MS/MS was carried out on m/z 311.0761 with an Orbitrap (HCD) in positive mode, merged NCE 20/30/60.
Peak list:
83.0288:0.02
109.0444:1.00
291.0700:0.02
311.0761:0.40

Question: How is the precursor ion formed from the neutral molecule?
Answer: [M+H]+
Question: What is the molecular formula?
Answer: C16H11FN4S
Question: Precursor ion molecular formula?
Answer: C16H12FN4S+
Question: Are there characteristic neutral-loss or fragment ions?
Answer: 109.0444 = fluorobenzyl
Question: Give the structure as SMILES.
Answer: Fc1ccc(CSc2nnc3c(n2)[nH]c2ccccc23)cc1
